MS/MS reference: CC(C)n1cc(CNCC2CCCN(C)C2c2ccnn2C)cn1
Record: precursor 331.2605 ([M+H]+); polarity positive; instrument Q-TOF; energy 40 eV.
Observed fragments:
123.092[100] 81.045[87]
149.108[44] 180.150[17]
110.071[13] 95.061[12]
152.119[11] 84.081[3]
83.061[3]
CCS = 184.5
